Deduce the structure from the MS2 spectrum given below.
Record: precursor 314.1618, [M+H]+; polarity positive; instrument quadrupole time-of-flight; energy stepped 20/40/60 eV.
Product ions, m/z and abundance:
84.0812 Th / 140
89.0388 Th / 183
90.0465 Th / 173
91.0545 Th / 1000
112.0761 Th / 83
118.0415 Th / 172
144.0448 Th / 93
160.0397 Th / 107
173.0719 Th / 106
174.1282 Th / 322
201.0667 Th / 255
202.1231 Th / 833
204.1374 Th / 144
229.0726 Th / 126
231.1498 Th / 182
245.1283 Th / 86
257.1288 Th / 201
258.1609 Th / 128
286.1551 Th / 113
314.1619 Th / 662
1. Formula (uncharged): C16H19N5O2
2. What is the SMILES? O=C(NCc1ccc(C(=O)N2CCCCC2)cc1)c1c[nH]nn1
